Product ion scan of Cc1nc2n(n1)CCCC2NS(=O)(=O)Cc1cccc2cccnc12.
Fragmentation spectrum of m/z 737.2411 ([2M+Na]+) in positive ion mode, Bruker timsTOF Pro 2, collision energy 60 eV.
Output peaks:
> 30 %: m/z 142.065 / 221.047
5–30 %: m/z 182.058
≤ 5 %: m/z 126.128 / 176.091 / 180.045 / 206.027 / 211.122 / 222.045
